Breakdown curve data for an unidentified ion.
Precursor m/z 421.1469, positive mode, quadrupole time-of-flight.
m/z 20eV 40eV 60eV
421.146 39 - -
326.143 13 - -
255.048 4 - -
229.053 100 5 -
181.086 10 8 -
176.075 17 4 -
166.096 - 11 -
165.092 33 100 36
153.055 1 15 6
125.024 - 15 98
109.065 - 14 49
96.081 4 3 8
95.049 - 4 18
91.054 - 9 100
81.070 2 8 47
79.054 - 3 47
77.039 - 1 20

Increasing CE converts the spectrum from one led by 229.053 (C10H13O4S+) to one led by 91.054 (C7H7+).
Adduct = [M+H]+
Fragments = 326.143 C16H24NO4S+; 229.053 C10H13O4S+; 176.075 C7H14NO2S+; 165.092 C10H13O2+; 109.065 C7H9O+; 91.054 C7H7+; 81.070 C6H9+; 79.054 C6H7+
Formula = C17H28N2O6S2
Smiles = CCOc1ccc(S(=O)(=O)NC2CCCCC2NS(C)(=O)=O)cc1OCC
